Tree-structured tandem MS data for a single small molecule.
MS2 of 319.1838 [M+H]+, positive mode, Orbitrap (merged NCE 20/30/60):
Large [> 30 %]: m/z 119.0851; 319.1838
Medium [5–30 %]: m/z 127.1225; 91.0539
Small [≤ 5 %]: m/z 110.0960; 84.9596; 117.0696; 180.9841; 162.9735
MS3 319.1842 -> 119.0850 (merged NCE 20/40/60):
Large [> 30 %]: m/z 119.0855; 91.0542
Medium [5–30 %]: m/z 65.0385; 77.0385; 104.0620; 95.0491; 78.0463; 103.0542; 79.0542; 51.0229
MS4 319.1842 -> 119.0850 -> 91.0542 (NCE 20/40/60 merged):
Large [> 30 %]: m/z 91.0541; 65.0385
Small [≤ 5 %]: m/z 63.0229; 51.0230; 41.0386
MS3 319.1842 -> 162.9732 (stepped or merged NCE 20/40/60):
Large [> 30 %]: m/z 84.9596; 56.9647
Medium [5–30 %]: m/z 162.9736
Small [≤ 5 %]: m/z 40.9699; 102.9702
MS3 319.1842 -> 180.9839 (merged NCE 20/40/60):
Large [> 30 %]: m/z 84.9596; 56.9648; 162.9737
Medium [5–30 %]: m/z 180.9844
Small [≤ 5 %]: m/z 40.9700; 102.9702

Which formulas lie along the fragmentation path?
C18H27N2OS+ -(C9H16N2OS)-> C9H11+ -(C2H4)-> C7H7+
{"formula": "C18H26N2OS", "name": "N'-cycloheptylidene-2-[(3,5-dimethylbenzyl)sulfanyl]acetohydrazide", "smiles": "Cc1cc(C)cc(CSCC(=O)NN=C2CCCCCC2)c1"}
